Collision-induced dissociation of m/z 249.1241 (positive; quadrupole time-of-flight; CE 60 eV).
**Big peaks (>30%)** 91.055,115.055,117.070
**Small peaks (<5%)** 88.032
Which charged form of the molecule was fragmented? [M+H]+
Write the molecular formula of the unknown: C13H16N2O3
Which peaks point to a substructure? 91.055 = benzyl/tropylium
Output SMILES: O=C(O)CCNC(=O)NC1Cc2ccccc2C1
Record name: 3-{[(2,3-dihydro-1H-inden-2-yl)carbamoyl]amino}propanoic acid
